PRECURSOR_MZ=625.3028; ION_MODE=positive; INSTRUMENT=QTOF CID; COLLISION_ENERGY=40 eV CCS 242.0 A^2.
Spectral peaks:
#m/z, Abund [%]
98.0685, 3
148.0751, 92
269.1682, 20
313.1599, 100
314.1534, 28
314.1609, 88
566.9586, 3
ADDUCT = [2M+H]+
NEUTRAL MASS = 312.1474
FRAGMENTS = 148.0751 C9H10NO+
FORMULA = C18H20N2O3
GROUPS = carboxylic acid; amide; aniline nitrogen; benzene ring
SMILES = CN(C)c1cccc(C(=O)NC(Cc2ccccc2)C(=O)O)c1
NAME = (2S)-2-{[3-(dimethylamino)phenyl]formamido}-3-phenylpropanoic acid
